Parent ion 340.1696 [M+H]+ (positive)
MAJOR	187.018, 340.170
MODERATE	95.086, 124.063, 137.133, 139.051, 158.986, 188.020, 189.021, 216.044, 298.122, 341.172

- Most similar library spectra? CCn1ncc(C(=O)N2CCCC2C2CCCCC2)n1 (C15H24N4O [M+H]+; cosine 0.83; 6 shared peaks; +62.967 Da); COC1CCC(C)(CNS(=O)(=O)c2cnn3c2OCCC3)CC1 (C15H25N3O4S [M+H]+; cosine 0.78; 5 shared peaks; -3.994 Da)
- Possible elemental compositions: C16H25N3O3S (+1.9 ppm), C15H30ClNO3S (-3.4 ppm), C10H26N7O2PS (+5.0 ppm); 42 CHNOPSFCl formulas within 10 ppm
- Molecular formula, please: C16H25N3O3S
- For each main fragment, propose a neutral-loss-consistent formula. 298.122 C13H20N3O3S+; 158.986 C4H3N2O3S+; 137.133 C10H17+; 124.063 C6H8N2O+; 95.086 C7H11+
- Substructure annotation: sulfonamide, piperidine, pyrazole
- Annotation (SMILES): CC1(C)CCCN(S(=O)(=O)c2cnn3c2OCCC3)C1CC=C
- Instrument: Bruker timsTOF Pro 2
- Which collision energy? stepped 20/40/60 eV
- Collision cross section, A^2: 179.2
